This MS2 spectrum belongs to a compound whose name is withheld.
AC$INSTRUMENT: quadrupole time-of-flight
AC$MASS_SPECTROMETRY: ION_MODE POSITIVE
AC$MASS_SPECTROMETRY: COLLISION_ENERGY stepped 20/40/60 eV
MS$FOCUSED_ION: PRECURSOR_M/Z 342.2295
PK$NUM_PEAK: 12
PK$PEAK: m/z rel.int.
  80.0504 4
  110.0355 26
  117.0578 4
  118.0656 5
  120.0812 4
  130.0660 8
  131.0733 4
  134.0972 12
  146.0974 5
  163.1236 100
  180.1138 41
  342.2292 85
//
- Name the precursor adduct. [M+H]+
- Candidate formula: C19H27N5O
- Compound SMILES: CC(C)CCn1ccc(NC(=O)N2CCC(c3ccncc3)CC2)n1
